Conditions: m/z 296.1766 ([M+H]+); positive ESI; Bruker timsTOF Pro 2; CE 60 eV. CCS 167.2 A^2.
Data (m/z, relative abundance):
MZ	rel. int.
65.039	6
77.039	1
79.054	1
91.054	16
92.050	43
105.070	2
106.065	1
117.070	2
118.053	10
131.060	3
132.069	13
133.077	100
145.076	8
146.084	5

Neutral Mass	295.1685
Precursor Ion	C18H22N3O+
Diagnostic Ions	91.054 = benzyl/tropylium
Formula	C18H21N3O
Smiles	n12cccc(C)c1ncc2CNC(CO)Cc1ccccc1
